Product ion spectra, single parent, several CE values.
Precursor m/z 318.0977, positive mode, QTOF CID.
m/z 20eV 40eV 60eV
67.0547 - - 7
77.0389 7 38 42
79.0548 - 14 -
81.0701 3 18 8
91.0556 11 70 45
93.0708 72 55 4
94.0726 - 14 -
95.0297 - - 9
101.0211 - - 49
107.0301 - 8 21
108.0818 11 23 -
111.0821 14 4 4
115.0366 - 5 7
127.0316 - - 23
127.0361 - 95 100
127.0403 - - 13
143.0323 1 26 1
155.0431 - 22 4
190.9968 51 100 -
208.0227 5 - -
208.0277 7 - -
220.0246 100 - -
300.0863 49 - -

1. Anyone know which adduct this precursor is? [M+H]+
2. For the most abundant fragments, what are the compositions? 127.0361 C7H5F2+; 111.0821 C7H11O+; 81.0701 C6H9+; 79.0548 C6H7+; 77.0389 C6H5+
3. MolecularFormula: C14H17F2NO3S
4. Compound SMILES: Cc1cc(F)c(S(=O)(=O)NCC2CC3CCC2O3)cc1F
